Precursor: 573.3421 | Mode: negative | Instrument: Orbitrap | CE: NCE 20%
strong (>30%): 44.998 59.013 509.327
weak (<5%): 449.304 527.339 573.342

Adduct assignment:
[M+HCOO]-
MONOISOTOPIC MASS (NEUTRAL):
528.3451
Formula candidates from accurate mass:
C24H52N2O8S (-1.0 ppm), C18H42F6N10O (-1.6 ppm), C28H50ClFN4S (+1.9 ppm), C32H48O6 (-2.3 ppm), C28H49F5OS (+2.8 ppm); 66 CHNOPSFCl formulas within 5 ppm
Anyone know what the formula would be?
C32H48O6
Diagnostic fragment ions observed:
59.013 = acetate or sugar cross-ring ion
Class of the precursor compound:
Lipids and lipid-like molecules / Prenol lipids
What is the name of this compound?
Alisol C monoacetate
SMILES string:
CC(=O)OC(CC(C)C1=C2CC(O)C3C4(C)CCC(=O)C(C)(C)C4CCC3(C)C2(C)CC1=O)C1OC1(C)C
What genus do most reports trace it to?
Alisma
